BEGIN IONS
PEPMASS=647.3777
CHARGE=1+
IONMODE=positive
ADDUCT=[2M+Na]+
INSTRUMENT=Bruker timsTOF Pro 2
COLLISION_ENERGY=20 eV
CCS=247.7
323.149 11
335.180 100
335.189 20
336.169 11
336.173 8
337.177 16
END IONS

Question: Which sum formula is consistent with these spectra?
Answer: C18H24N4O
